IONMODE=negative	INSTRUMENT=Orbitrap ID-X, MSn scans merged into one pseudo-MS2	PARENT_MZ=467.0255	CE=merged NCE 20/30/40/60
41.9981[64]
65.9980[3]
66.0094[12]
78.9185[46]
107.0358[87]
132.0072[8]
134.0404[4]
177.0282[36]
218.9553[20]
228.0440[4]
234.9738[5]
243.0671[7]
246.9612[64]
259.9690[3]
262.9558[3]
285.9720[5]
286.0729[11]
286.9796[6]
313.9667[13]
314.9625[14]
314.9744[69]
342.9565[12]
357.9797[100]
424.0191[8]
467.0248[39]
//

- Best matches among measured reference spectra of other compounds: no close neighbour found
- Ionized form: [M-H]-
- What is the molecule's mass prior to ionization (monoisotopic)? 468.0346
- what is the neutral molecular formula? C20H14BrFN6O2
- Which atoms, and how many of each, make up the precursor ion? C20H13BrFN6O2-
- Note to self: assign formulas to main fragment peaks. 357.9797 C13H7BrN6O2-; 314.9625 C11H4BrN6O-; 78.9185 Br-; 41.9981 CNO-
- Can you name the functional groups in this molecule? benzene ring, imidazole, pyrimidine, aryl fluoride, aryl bromide
- SMILES: Cn1c(=O)[nH]c(=O)c2c1n1c(-c3ccc(Br)cc3)nnc1n2Cc1ccc(F)cc1
